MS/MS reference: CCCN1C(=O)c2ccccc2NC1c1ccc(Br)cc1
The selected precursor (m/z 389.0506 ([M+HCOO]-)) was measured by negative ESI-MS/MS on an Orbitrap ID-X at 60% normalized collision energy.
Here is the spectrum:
44.9976 <100>
61.9877 <15>
78.9182 <58> "Br-"
145.0399 <93>
